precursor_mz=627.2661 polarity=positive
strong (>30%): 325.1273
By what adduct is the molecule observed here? [2M+Na]+. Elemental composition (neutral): C15H18N4O3. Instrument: Bruker timsTOF Pro 2. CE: 40 eV. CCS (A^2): 261.1.
